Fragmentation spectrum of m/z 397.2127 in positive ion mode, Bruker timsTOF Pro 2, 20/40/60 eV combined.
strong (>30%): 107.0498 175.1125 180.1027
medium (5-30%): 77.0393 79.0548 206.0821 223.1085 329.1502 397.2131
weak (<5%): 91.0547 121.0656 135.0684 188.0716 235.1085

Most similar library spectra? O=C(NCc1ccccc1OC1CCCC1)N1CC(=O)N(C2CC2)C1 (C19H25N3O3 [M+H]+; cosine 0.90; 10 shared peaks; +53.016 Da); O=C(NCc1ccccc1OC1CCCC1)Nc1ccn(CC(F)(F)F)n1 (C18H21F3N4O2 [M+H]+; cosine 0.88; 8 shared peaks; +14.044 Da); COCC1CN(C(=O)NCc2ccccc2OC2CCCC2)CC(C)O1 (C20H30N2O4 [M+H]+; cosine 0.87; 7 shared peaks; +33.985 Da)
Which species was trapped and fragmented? [M+H]+
Deduce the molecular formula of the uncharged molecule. C23H28N2O4
Informative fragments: 91.0547 = benzyl/tropylium; 77.0393 = phenyl
Degree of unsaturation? 11
Q: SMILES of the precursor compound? O=C(NCc1ccccc1OC1CCCC1)N1CCOC(c2cccc(O)c2)C1
